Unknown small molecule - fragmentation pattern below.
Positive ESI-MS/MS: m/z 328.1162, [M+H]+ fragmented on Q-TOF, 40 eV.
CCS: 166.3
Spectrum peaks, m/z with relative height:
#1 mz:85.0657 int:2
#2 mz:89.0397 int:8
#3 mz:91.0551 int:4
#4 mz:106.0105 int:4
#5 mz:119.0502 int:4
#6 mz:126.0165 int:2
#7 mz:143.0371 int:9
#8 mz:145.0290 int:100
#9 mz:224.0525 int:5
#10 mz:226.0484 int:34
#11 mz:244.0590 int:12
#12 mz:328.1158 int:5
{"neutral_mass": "327.1082", "precursor_ion": "C16H17F3NO3+", "formula": "C16H16F3NO3", "rdbe": "8", "smiles": "c1(C(=O)N(CC(F)(F)F)C2CCCOC2)cc2ccccc2o1", "name": "N-(oxan-3-yl)-N-(2,2,2-trifluoroethyl)-1-benzofuran-2-carboxamide"}
